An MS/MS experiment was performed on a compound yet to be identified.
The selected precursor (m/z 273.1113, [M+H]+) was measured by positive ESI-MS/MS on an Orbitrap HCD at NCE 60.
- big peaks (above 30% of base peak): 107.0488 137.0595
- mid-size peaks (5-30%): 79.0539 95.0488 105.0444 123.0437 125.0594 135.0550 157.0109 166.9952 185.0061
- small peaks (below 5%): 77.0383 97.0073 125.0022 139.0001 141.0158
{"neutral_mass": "272.1049", "precursor_ion": "C16H17O4+", "fragments": "137.0595 C8H9O2+, 107.0488 C7H7O+, 79.0539 C6H7+", "diagnostic_ions": "107.0488 = hydroxybenzyl, 77.0383 = phenyl", "formula": "C16H16O4", "rdbe": "9", "class": "Linear 1,3-diarylpropanoids", "np_class": "Shikimates and Phenylpropanoids; Flavonoids", "groups": "ketone; phenol; methoxy; benzene ring", "smiles": "COc1cc(O)ccc1CCC(=O)c1ccc(O)cc1", "name": "Loureirin C"}
